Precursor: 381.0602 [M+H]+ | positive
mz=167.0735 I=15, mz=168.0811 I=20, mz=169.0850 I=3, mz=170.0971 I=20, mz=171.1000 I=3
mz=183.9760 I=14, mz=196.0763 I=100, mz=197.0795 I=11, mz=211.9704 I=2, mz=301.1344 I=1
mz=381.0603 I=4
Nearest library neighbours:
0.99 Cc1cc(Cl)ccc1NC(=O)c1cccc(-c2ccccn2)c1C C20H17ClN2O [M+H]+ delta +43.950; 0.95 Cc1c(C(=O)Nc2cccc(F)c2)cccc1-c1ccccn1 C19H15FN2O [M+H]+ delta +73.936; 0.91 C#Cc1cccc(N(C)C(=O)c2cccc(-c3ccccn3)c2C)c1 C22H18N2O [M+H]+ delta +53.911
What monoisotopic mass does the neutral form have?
380.0524
Anyone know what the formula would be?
C20H17BrN2O
For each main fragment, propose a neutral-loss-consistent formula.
196.0763 C13H10NO+; 170.0971 C12H12N+; 168.0811 C12H10N+
The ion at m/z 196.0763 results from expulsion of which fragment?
C7H8BrN
What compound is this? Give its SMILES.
Cc1ccc(NC(=O)c2cccc(-c3ccccn3)c2C)c(Br)c1
MS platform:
Bruker timsTOF Pro 2
Collision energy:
40 eV
CCS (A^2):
192.3
